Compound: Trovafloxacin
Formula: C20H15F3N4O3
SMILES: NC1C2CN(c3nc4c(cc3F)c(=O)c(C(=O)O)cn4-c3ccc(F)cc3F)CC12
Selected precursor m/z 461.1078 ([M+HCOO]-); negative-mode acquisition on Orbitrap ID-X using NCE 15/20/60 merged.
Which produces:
44.9979 / 100.0% "CHO2-",
270.0474 / 2.1%,
283.0556 / 5.1%,
284.0626 / 2.3%,
351.1060 / 6.3% "C19H13F2N4O-",
369.1167 / 2.5% "C19H15F2N4O2-",
371.1115 / 5.2% "C19H14F3N4O-",
415.1032 / 5.3% "C20H14F3N4O3-"
